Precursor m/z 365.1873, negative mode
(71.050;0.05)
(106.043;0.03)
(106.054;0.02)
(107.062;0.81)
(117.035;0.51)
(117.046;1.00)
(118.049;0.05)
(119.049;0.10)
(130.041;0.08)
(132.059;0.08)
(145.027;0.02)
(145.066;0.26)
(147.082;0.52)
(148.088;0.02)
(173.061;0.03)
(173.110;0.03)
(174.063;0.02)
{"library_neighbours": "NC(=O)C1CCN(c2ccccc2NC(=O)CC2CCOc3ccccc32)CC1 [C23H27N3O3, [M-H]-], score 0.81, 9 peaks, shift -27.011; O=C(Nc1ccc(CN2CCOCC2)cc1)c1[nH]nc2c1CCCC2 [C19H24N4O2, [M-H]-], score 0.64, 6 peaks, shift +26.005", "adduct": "[M-H]-", "formula": "C22H26N2O3", "fragments": "147.082 C10H11O-; 145.066 C10H9O-; 117.046 C7H5N2-; 117.035 C8H5O-; 107.062 C6H7N2-", "groups": "amide, alcohol, aniline nitrogen, benzene ring, piperidine", "smiles": "c1ccc(N2CCC(O)CC2)c(NC(=O)CC2CCOc3ccccc32)c1", "instrument": "Bruker timsTOF Pro 2", "collision_energy": "60 eV", "ccs": "191.9"}
